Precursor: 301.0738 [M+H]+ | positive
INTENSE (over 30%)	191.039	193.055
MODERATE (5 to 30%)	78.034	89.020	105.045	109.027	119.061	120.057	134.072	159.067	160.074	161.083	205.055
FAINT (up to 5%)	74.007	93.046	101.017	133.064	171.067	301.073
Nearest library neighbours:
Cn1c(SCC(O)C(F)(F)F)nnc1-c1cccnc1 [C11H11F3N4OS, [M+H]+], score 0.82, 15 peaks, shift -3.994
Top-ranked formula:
C12H11F3N4S
What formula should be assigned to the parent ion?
C12H12F3N4S+
What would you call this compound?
3-{4-methyl-5-[(3,4,4-trifluorobut-3-en-1-yl)sulfanyl]-4H-1,2,4-triazol-3-yl}pyridine
Enter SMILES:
c1cncc(-c2nnc(SCCC(F)=C(F)F)n2C)c1
Which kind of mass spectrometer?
Bruker timsTOF Pro 2
Energy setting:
40 eV
Collision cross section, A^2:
162.6
